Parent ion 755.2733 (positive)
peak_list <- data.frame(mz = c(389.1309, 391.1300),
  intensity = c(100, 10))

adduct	[2M+Na]+
formula	C18H23FN2O3S
instrument	Bruker timsTOF Pro 2
collision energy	60 eV
ccs	264.2
